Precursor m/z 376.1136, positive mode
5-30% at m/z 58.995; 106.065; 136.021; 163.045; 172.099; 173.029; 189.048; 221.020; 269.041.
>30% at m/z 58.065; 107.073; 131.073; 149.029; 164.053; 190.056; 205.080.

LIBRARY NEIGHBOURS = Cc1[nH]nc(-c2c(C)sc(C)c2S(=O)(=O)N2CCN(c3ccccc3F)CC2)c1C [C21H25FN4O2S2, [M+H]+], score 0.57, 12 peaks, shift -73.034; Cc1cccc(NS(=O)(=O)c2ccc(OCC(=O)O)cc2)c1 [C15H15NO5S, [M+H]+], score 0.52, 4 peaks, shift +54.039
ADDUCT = [M+H]+
CANDIDATE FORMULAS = C26H14FNO (+1.0 ppm), C18H21N3O2S2 (-3.2 ppm), C10H22FN5O5S2 (+4.5 ppm); 58 CHNOPSFCl formulas within 5 ppm
FORMULA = C18H21N3O2S2
SMILES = Cc1cccc(NS(=O)(=O)c2c(C)sc(C)c2-c2n[nH]c(C)c2C)c1
NAME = 4-(3,4-DIMETHYL-1H-PYRAZOL-5-YL)-2,5-DIMETHYL-N-(3-METHYLPHENYL)THIOPHENE-3-SULFONAMIDE
INSTRUMENT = Orbitrap ID-X
COLLISION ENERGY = NCE 60
